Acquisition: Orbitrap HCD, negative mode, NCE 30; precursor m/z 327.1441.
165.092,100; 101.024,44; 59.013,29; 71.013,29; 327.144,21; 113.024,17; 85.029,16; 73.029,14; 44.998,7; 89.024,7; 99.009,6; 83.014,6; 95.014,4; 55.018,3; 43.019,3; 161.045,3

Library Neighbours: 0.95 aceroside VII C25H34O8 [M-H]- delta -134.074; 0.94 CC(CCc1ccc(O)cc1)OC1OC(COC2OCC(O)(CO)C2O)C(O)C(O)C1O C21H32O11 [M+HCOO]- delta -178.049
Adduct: [M-H]-
Neutral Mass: 328.1522
Candidate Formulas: C11H25ClN4O5 (+0.1 ppm), C16H24O7 (-2.5 ppm), C14H23F3O5 (+4.9 ppm); 25 CHNOPSFCl formulas within 5 ppm
Formula: C16H24O7
Neutral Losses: C6H10O5 (an anhydrohexose) to 165.092
Diagnostic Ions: 113.024 = hexuronic-acid or hexose ring fragment, 59.013 = acetate or sugar cross-ring ion
Class: Organooxygen compounds / Carbohydrates and carbohydrate conjugates
Groups: alcohol; glycoside; benzene ring
Smiles: C(CC(C)O)c1ccc(OC2OC(CO)C(O)C(O)C2O)cc1
